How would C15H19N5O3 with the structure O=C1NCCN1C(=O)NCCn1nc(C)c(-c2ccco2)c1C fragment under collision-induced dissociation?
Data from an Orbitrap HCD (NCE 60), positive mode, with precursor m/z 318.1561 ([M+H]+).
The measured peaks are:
strong (>30%): 44.0495 [C2H6N+] 156.0765 [C6H10N3O2+] 232.1080 [C12H14N3O2+]
medium (5-30%): 70.0286 [C3H4NO+] 87.0551 [C3H7N2O+] 113.0708 [C5H9N2O+] 120.0806 131.0450 161.1072 [C10H13N2+] 162.0786 [C9H10N2O+] 163.0865 [C9H11N2O+] 189.1021 [C11H13N2O+]
weak (<5%): 42.0338 [C2H4N+] 79.0541 133.0520 133.0758 [C8H9N2+] 135.0915 [C8H11N2+] 146.0837 [C9H10N2+] 148.0755 204.1130 [C11H14N3O+]
